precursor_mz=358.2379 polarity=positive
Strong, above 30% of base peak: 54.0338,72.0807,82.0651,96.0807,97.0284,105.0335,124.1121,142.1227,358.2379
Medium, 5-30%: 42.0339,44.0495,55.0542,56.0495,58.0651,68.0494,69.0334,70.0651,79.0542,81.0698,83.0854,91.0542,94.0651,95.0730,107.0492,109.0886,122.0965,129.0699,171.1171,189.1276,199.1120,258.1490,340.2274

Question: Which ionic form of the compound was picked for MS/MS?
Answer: [M+H]+
Question: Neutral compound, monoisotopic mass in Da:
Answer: 357.2304
Question: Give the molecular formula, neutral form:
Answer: C22H31NO3
Question: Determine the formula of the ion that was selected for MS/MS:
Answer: C22H32NO3+
Question: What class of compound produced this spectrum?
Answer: Benzenoids / Benzene and substituted derivatives
Question: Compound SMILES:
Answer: O=C(OCC#CCN(CC)CC)C(O)(c1ccccc1)C1CCCCC1
Question: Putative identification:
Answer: oxybutynin
Question: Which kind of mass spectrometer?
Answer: Orbitrap ID-X
Question: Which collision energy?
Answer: NCE 30
